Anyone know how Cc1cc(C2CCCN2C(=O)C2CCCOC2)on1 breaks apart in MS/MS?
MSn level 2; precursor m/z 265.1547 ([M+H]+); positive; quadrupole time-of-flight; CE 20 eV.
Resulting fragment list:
70.0655|5% [C4H8N+]
85.0649|7% [C5H9O+]
113.0601|6% [C6H9O2+]
136.0763|4% [C8H10NO+]
153.1027|100% [C8H13N2O+]
265.1552|41% [C14H21N2O3+]
